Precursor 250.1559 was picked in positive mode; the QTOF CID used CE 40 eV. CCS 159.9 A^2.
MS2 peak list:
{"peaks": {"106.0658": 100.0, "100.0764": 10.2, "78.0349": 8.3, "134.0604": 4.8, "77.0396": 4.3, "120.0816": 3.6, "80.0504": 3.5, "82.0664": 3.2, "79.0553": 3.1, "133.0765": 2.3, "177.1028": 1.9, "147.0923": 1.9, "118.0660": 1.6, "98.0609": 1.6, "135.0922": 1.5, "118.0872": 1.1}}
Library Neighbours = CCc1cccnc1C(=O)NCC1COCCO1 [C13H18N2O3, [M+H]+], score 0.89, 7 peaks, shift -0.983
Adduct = [M+H]+
Candidate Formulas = C11H24NO3P (-3.0 ppm), C13H19N3O2 (+3.6 ppm), C12H24ClNO2 (-3.7 ppm), C8H20ClN7 (+7.0 ppm), C10H23N3O2S (-9.9 ppm); 6 CHNOPSFCl formulas within 10 ppm
Formula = C13H19N3O2
Smiles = CCc1cccnc1C(=O)NCC1CNCCO1
